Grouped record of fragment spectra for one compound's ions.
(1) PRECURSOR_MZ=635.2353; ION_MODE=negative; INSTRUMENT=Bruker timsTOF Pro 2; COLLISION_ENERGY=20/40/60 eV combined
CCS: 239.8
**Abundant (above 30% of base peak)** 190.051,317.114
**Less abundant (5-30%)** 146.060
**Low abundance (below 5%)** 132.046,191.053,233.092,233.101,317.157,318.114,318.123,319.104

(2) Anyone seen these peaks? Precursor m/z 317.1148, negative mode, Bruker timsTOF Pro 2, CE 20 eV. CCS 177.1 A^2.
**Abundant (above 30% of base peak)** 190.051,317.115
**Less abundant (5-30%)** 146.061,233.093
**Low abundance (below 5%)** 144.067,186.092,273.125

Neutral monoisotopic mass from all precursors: 318.1213 from 635.2353 as [2M-H]-; 318.1221 from 317.1148 as [M-H]-.
FORMULA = C16H18N2O5
FRAGMENTS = from the [M-H]- precursor, 273.125 C15H17N2O3-; 233.093 C12H13N2O3-; 146.061 C9H8NO-; 144.067 C6H10NO3-
SMILES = C(C(=O)N1CCOC(CC(=O)O)C1)N1Cc2ccccc2C1=O
NAME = 2-{4-[2-(1-oxo-2,3-dihydro-1H-isoindol-2-yl)acetyl]morpholin-2-yl}acetic acid
